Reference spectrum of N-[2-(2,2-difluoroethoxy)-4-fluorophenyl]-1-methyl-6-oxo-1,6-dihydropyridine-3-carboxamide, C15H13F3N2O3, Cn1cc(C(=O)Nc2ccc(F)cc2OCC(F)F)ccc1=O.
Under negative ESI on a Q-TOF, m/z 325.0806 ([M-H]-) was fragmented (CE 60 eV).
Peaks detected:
dominant, > 30 %: 152.015 [C7H3FNO2-]
intermediate, 5–30 %: 176.017 95.030 [C6H4F-]
minor, ≤ 5 %: 186.037 184.056 136.021 200.037 171.037 126.037 154.029 146.025 [C8H4NO2-] 116.016
CCS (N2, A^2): 178.8
